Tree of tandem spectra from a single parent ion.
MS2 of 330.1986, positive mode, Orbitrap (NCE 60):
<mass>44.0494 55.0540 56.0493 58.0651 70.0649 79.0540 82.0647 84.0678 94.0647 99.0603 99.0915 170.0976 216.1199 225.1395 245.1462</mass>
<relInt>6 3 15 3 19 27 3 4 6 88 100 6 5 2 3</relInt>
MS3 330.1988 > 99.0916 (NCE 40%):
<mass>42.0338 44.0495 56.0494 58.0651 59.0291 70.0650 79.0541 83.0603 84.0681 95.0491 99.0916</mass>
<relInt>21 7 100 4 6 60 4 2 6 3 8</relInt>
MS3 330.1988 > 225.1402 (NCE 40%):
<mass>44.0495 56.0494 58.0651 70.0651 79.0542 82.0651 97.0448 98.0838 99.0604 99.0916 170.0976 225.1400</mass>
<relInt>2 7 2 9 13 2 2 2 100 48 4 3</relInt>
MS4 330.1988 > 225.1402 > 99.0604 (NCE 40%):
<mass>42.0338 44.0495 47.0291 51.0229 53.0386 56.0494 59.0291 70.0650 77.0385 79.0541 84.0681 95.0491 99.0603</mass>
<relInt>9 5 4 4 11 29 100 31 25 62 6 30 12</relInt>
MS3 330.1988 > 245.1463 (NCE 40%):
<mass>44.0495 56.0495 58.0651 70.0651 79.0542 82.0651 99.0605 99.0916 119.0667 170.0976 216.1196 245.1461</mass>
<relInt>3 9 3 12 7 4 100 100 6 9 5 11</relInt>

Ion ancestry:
C16H26F2N3O2+ -(C11H15F2NO2)-> C5H11N2+
C16H26F2N3O2+ -(C4H8FNO)-> C12H18FN2O+ -(C6H10N2O)-> C6H8F+
C16H26F2N3O2+ -(C4H7NO)-> C12H19F2N2O+
Adduct: [M+H]+
Formula: C16H25F2N3O2
Smiles: O=C(CN1CCN(C(=O)C2CCCC(F)(F)C2)CC1)NC1CC1
